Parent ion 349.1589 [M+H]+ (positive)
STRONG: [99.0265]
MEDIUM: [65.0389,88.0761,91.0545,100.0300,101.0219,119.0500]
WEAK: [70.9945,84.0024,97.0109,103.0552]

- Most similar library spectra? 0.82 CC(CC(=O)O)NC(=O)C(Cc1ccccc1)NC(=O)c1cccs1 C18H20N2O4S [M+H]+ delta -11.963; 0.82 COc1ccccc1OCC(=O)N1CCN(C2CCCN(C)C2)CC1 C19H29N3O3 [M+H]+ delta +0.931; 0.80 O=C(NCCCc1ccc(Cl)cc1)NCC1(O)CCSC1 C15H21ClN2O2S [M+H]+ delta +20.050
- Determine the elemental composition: C18H24N2O3S
- Assign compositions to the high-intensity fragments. 99.0265 C5H7S+; 91.0545 C7H7+; 65.0389 C5H5+
- Is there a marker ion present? 91.0545 = benzyl/tropylium
- Identify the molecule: N-{[3-(morpholin-4-yl)thiolan-3-yl]methyl}-2,3-dihydro-1-benzofuran-2-carboxamide
- Structure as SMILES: C1COCCN1C1(CNC(=O)C2Cc3ccccc3O2)CCSC1
- MS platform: Bruker timsTOF Pro 2
- Energy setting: 60 eV
- Collision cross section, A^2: 179.4
